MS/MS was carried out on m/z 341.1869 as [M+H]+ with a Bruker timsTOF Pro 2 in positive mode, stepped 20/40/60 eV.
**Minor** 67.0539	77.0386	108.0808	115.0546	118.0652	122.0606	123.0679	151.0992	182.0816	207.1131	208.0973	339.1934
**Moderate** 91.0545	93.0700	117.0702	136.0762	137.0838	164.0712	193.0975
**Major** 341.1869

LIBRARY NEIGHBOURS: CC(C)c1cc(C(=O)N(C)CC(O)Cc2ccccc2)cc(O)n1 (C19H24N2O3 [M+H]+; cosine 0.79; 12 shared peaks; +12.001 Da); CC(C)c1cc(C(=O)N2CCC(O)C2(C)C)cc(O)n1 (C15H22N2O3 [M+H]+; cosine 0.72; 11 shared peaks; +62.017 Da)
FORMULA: C20H24N2O3
FRAGMENTS: 164.0712 C9H10NO2+, 137.0838 C8H11NO+, 136.0762 C8H10NO+, 117.0702 C9H9+, 91.0545 C7H7+
DIAGNOSTIC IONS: 91.0545 = benzyl/tropylium; 77.0386 = phenyl
RDBE: 10
GROUPS: amide; benzene ring; pyridine; morpholine
SMILES: CC(C)c1cc(C(=O)N2CCOC(Cc3ccccc3)C2)cc(O)n1
